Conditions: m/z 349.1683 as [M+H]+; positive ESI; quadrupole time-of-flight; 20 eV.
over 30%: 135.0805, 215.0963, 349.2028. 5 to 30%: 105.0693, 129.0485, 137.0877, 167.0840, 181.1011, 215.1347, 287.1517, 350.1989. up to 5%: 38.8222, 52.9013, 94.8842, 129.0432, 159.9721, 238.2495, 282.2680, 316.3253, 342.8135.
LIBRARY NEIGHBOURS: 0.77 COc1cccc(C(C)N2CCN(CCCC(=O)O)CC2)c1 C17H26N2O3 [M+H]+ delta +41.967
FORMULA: C17H24N4O2S
SMILES: COCc1nsc(N2CCN(C(C)c3cccc(OC)c3)CC2)n1
